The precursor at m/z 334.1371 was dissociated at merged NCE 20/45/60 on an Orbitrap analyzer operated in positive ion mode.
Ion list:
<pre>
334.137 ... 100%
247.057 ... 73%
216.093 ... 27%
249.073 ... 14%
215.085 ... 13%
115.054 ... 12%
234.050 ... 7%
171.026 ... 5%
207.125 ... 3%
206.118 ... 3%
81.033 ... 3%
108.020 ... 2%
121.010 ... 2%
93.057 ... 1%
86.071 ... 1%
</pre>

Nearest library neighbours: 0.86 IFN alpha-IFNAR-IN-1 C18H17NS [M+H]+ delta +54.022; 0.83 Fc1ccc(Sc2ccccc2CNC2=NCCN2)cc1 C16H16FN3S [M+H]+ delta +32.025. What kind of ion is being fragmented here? [M+H]+. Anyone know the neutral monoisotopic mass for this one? 333.1300. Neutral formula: C20H19N3S. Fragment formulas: 249.073 C17H13S+, 247.057 C17H11S+, 234.050 C16H10S+. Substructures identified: guanidine, benzene ring. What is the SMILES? c1ccc(Sc2cccc3ccccc23)c(CNC2=NCCN2)c1.
